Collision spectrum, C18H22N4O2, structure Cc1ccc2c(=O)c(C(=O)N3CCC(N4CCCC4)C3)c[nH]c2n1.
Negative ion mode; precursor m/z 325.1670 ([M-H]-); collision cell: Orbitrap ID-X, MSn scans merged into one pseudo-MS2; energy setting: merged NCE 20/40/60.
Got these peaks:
dominant [above 30% of base peak]: 325.1663, 159.0562, 254.0932 | intermediate [5-30%]: 158.0483, 119.0503, 297.1354, 130.0536 | minor [below 5%]: 115.0302, 184.0513, 214.0614
